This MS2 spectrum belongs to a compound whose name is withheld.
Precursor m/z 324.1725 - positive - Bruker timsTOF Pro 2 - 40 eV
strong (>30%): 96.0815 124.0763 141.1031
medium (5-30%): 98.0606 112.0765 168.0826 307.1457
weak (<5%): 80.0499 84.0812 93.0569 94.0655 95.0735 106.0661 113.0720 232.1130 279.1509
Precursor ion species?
[M+H]+
Monoisotopic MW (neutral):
323.1645
Any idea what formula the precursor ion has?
C16H23FN3O3+
Label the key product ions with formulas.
307.1457 C16H20FN2O3+; 141.1031 C7H13N2O+; 112.0765 C6H10NO+; 98.0606 C5H8NO+; 96.0815 C6H10N+
Give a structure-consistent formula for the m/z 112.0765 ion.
C6H10NO+
What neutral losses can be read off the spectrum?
H3N (ammonia) to 307.1457
Any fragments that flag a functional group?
84.0812 = tetrahydropyridinium (piperidine type)
Suggest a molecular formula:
C16H22FN3O3
IHD?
7
Structure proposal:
NC(=O)C1CCN(CC(=O)NCCOc2cccc(F)c2)CC1
Annotated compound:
1-({[2-(3-fluorophenoxy)ethyl]carbamoyl}methyl)piperidine-4-carboxamide
